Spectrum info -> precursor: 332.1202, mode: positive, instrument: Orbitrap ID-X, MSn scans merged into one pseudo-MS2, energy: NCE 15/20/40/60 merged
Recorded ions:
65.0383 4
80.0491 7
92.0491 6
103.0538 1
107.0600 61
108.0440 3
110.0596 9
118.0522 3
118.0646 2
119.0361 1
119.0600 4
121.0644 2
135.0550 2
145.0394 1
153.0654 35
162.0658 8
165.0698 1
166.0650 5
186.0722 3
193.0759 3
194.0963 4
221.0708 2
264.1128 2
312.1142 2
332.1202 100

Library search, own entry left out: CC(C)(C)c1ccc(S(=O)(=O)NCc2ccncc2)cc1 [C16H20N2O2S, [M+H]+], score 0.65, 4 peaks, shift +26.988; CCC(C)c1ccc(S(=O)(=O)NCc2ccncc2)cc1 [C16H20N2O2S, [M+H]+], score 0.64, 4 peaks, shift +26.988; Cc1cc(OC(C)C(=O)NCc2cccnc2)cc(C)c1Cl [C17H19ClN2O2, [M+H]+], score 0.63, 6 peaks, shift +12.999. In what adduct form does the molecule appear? [M+H]+. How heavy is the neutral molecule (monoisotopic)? 331.1132. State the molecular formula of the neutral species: C17H15F2N3O2. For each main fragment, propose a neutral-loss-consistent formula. 162.0658 C8H8N3O+, 119.0600 C7H7N2+, 65.0383 C5H5+. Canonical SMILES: CC(NC(=O)c1ccc2cncn2c1)c1cccc(OC(F)F)c1.
